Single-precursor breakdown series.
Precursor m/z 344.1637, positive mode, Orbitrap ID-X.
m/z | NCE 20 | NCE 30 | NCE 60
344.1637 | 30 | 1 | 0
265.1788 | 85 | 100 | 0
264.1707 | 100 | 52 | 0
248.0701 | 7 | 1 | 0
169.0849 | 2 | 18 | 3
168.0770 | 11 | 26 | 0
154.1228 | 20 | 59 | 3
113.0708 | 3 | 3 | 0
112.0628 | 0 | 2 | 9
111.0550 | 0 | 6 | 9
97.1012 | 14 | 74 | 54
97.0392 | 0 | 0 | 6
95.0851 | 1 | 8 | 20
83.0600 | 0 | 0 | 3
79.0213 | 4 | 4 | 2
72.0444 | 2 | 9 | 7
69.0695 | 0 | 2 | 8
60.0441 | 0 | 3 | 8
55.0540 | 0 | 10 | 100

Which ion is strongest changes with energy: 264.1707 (C14H22N3O2+) at the low end, 55.0540 (C4H7+) at the high end.
So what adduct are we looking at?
[M+H]+
Annotate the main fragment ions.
265.1788 C14H23N3O2+; 264.1707 C14H22N3O2+; 168.0770 C7H10N3O2+; 154.1228 C9H16NO+; 97.1012 C7H13+; 95.0851 C7H11+; 55.0540 C4H7+
Assigned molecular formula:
C15H25N3O4S
Q: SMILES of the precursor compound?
CN(CC1CCCCC1)C(=O)c1nnc(C(C)(C)S(C)(=O)=O)o1
